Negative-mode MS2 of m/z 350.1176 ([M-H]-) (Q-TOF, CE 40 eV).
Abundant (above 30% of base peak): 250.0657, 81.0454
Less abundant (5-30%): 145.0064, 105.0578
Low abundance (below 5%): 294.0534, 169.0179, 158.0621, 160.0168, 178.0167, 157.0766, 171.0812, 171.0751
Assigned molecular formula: C16H21N3O4S
Deduced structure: Cc1cccc(C(=O)OC(C)(C)C)c1NS(=O)(=O)c1ccn(C)n1
